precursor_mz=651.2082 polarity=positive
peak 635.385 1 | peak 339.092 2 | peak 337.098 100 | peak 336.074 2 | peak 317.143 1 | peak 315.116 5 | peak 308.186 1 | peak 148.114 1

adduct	[2M+Na]+
neutral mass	314.1089
formula	C17H18N2O2S
smiles	c1(C)ccccc1C(NC(=O)c1cc(C(N)=O)cs1)C1CC1
instrument	Bruker timsTOF Pro 2
collision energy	20 eV
ccs	237.4
